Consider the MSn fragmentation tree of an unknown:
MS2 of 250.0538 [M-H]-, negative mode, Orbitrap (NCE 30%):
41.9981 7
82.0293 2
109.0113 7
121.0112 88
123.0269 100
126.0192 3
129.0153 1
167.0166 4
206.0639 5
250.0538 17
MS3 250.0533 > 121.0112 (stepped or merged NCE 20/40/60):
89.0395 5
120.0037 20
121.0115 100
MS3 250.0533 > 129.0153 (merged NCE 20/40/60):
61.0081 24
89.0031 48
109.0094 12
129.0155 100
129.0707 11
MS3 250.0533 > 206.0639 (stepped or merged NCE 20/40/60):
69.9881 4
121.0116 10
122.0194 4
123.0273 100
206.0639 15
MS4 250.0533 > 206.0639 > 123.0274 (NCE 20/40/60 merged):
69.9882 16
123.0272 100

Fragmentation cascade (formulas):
C12H12NO3S- -(C5H7NO3)-> C7H5S-
C12H12NO3S- -(CO2)-> C11H12NOS- -(C4H5NO)-> C7H7S-
1. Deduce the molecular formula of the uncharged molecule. C12H13NO3S
2. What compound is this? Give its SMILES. C1CCc2cc(C(=O)NC3(C(=O)O)CC3)sc21
